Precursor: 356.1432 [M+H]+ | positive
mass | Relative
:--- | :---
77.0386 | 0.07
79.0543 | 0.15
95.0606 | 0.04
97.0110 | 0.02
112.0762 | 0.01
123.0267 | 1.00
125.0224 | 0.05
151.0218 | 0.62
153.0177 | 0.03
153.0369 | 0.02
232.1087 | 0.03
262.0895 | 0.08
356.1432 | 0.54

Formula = C19H21N3O2S
Fragments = 262.0895 C14H16NO2S+, 151.0218 C8H7OS+, 123.0267 C7H7S+, 95.0606 C5H7N2+, 79.0543 C6H7+, 77.0386 C6H5+
Groups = amide; pyridine; piperidine; thiophene
Smiles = C1CN(C(=O)c2sccc2C2CC2)CCC1C(=O)Nc1ccccn1
Instrument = Bruker timsTOF Pro 2
Collision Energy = 20/40/60 eV combined
Ccs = 179.3
